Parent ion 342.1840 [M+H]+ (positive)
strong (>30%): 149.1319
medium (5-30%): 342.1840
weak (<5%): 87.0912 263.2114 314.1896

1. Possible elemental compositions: C19H23F4N (+0.2 ppm), C15H29ClFNO4 (-0.6 ppm), C16H27N3O3S (-1.7 ppm), C14H21F2N7O (-2.5 ppm); 20 CHNOPSFCl formulas within 5 ppm
2. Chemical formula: C16H27N3O3S
3. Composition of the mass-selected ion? C16H28N3O3S+
4. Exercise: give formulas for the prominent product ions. 314.1896 C15H28N3O2S+; 149.1319 C11H17+; 87.0912 C4H11N2+
5. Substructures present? amide, sulfonamide, piperazine
6. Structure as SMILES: O=S(N)(=O)N1CCN(C(=O)C23CC4CC(CC(C)(C4)C2)C3)CC1
7. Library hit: 4-(3-methyladamantane-1-carbonyl)piperazine-1-sulfonamide
8. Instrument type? Orbitrap ID-X
9. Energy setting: 20% (normalized)
